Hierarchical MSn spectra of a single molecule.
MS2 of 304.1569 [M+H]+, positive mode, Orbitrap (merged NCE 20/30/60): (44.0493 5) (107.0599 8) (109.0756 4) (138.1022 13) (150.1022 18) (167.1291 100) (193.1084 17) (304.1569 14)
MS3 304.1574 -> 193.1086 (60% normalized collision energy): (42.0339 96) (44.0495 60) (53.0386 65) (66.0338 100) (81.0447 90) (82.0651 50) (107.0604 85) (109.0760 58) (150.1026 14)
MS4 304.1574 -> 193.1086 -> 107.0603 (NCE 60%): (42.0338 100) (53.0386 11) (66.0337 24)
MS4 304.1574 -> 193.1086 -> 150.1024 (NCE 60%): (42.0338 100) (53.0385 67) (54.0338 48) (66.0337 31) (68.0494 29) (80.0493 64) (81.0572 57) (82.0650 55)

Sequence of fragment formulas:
C15H19FN5O+ -(C6H6FN)-> C9H13N4O+ -(C3H6N2O)-> C6H7N2+
C15H19FN5O+ -(C6H6FN)-> C9H13N4O+ -(CHNO)-> C8H12N3+
Q: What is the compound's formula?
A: C15H18FN5O
Q: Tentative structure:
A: Cc1cc(N(C)C)nc(CNC(=O)Nc2ccccc2F)n1
